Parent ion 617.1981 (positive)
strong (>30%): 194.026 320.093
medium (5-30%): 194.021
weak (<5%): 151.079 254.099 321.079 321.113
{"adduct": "[2M+Na]+", "neutral_mass": "297.1035", "formula": "C14H19NO4S", "fragments": "320.093 C14H19NNaO4S+; 194.026 C7H9NNaO2S+", "rdbe": "6", "smiles": "OC(=O)C1(NS(=O)(=O)c2ccc(C)cc2)CCCCC1", "instrument": "Bruker timsTOF Pro 2", "collision_energy": "40 eV", "ccs": "244.8"}
